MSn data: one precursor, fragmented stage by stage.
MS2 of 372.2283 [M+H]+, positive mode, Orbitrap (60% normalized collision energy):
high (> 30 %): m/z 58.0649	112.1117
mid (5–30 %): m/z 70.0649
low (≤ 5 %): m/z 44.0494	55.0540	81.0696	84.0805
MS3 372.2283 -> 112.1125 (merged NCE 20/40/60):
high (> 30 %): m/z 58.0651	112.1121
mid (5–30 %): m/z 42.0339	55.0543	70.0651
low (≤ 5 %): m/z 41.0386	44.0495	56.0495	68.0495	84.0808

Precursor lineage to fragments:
C21H30N3O3+ -(C14H16N2O3)-> C7H14N+
1. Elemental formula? C21H29N3O3
2. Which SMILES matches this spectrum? COc1cccc2cc(C(=O)N3CCN(CC4CCCCN4C)CC3)oc12
